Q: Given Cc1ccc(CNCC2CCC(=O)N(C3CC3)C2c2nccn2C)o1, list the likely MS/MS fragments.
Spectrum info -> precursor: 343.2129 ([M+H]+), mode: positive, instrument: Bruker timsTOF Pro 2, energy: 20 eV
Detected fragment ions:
163.0873 : 100 C9H11N2O+
249.1715 : 99 C13H21N4O+
95.0495 : 95 C6H7O+
192.1137 : 47 C10H14N3O+
220.1450 : 24 C12H18N3O+
286.1546 : 20 C16H20N3O2+
343.2134 : 17 C19H27N4O2+
83.0604 : 12 C4H7N2+
261.1713 : 11 C14H21N4O+
150.0912 : 2 C9H12NO+
232.1450 : 2 C13H18N3O+
152.1184 : 2 C8H14N3+
CCS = 177.8
